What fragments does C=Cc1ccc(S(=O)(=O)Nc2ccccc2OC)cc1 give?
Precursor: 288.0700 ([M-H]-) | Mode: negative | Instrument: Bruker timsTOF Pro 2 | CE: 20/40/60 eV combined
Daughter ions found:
103.055 0.21 / 119.050 0.12 / 167.017 0.29 / 208.076 0.32 / 209.084 0.63
273.047 0.34 / 288.071 1.00
